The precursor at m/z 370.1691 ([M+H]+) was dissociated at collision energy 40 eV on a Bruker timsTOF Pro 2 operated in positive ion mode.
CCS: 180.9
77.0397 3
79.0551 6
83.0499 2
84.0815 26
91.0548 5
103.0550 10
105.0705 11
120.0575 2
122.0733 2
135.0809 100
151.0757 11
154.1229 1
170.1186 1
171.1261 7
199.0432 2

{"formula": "C18H27NO5S", "diagnostic_ions": "77.0397 = phenyl", "smiles": "COc1cc(C)c(S(=O)(=O)N2CC(C)(C)OC3(CCOC3)C2)c(C)c1"}
